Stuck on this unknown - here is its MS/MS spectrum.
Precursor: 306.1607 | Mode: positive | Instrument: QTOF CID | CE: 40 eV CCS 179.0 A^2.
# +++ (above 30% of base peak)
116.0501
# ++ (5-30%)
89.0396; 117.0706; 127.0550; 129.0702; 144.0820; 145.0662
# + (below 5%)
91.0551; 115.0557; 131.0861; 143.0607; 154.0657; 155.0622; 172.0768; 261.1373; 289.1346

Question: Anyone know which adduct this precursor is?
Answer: [M+H]+
Question: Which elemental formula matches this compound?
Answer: C19H19N3O
Question: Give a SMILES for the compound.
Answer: N#Cc1cccc(CN2CC(C(N)=O)C(c3ccccc3)C2)c1
